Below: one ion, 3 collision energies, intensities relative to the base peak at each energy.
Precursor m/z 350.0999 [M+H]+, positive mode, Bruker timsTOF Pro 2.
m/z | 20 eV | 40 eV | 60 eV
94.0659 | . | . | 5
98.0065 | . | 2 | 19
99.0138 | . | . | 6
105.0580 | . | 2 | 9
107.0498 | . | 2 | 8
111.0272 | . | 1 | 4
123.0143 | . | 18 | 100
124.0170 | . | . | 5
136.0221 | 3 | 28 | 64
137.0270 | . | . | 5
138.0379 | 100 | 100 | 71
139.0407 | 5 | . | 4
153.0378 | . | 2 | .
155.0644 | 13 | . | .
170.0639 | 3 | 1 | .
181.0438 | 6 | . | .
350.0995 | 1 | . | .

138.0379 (C7H8NS+) rules the low-energy spectrum, and 123.0143 (C6H5NS+) rules the high-energy one.
Formula: C16H19N3O2S2
Smiles: CS(=O)c1ccc(CNC(=O)NC(c2nccs2)C2CC2)cc1
